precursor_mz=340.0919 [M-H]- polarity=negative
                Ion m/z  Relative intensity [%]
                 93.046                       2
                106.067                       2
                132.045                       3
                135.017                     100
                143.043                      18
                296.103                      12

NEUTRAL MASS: 341.0987
FORMULA: C15H14F3N3O3
FRAGMENTS: 296.103 C14H13F3N3O-, 143.043 C6H5F2N2-, 135.017 C4H2F3N2-
SMILES: OC(=O)Cc1cccc(NC(=O)C(C)n2ccc(C(F)(F)F)n2)c1
INSTRUMENT: Bruker timsTOF Pro 2
COLLISION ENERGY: 40 eV
CCS: 179.0
